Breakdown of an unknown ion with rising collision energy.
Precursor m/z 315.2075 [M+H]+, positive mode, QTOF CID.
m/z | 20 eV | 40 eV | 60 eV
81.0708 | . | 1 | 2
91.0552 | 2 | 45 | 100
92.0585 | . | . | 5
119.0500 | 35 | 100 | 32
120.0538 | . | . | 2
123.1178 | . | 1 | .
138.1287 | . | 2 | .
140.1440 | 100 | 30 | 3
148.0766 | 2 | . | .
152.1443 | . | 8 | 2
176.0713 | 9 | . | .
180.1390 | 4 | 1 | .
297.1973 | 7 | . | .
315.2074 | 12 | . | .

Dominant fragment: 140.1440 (C9H18N+) at low energy, 91.0552 (C7H7+) at high energy.
For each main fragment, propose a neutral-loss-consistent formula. 140.1440 C9H18N+, 119.0500 C8H7O+, 91.0552 C7H7+
What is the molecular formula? C19H26N2O2
Output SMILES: Cc1ccccc1C(=O)NCC(=O)N1CCC2(CCC(C)C2)C1
